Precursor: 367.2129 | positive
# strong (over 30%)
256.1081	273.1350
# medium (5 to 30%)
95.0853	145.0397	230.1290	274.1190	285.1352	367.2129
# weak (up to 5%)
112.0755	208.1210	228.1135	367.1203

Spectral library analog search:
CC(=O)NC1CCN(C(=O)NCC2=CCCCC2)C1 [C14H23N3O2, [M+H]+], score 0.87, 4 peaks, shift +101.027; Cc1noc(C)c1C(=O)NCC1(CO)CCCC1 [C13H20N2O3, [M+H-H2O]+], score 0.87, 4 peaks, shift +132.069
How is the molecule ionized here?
[M+H]+
Q: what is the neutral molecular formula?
C21H26N4O2
What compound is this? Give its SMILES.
O=C(NCCC1=CCCC1)N1CCC(c2nc(-c3ccccc3)no2)CC1
Instrument:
Orbitrap ID-X
Energy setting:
20% (normalized)
